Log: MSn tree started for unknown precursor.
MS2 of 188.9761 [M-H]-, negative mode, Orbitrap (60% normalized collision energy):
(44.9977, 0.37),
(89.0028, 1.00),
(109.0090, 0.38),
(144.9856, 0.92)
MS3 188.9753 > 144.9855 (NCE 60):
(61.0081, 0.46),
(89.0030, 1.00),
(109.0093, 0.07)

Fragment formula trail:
C7H3ClFO3- -(CO2)-> C6H3ClFO-
Formula: C7H4ClFO3
Smiles: O=C(O)c1cc(F)c(O)c(Cl)c1
Name: 3-chloro-5-fluoro-4-hydroxybenzoic acid
